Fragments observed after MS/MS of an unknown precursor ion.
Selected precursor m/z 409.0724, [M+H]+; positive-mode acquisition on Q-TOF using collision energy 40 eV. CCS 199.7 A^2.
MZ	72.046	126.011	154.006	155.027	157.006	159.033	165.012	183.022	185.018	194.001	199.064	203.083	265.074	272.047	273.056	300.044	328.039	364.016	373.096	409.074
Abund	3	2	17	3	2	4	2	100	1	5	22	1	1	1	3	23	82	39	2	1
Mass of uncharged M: 408.0644. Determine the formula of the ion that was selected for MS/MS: C19H19Cl2N2O4+. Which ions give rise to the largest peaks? 364.016 C17H12Cl2NO4+, 328.039 C17H11ClNO4+, 300.044 C16H11ClNO3+, 199.064 C9H12ClN2O+, 183.022 C9H8ClO2+. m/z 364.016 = C17H12Cl2NO4+. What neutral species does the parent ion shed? C2H7N (dimethylamine or ethylamine) to 364.016. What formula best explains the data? C19H18Cl2N2O4. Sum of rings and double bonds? 11. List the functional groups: amide, benzene ring, aryl chloride. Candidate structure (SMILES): CN(C)C(=O)c1ccc(Cl)c(NC(=O)Cc2cc(Cl)c3c(c2)OCCO3)c1.
